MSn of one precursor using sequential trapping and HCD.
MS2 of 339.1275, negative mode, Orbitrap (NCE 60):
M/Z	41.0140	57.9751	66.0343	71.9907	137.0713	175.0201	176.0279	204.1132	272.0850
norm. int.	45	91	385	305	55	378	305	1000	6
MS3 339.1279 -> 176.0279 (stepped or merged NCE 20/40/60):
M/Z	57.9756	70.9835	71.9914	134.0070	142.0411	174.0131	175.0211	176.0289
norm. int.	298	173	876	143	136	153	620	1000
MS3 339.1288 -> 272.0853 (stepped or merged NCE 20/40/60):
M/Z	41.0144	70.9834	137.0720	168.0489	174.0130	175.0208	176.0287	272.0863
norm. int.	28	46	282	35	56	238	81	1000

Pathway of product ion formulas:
C18H19N4OS- -(C10H13NO)-> C8H6N3S-
C18H19N4OS- -(C4H5N)-> C14H14N3OS-
Adduct: [M-H]-
Formula: C18H20N4OS
Smiles: CC(C)CC(C(=O)Nc1nc(-c2cccnc2)cs1)n1cccc1
